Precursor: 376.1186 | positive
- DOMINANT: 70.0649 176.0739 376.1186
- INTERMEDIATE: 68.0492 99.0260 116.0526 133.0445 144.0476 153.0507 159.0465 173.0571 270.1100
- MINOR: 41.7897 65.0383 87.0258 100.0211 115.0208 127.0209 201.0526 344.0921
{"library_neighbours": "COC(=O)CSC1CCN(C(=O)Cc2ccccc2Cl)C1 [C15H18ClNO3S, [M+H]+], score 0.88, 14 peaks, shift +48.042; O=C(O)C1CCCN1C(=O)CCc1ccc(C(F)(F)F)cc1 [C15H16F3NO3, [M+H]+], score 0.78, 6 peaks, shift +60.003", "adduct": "[M+H]+", "neutral_mass": "375.1116", "candidate_formulas": "C15H22F5NS2 (-0.2 ppm), C17H20F3NO3S (-0.7 ppm), C15H15ClFN9 (-2.6 ppm), C8H19F5N5O4P (+4.9 ppm); 54 CHNOPSFCl formulas within 5 ppm", "formula": "C17H20F3NO3S", "groups": "ester; amide; methoxy; thioether; benzene ring; pyrrolidine; trifluoromethyl", "smiles": "COC(=O)CSC1CCN(C(=O)CCc2ccc(C(F)(F)F)cc2)C1", "instrument": "Orbitrap ID-X", "collision_energy": "merged NCE 20/30/60"}
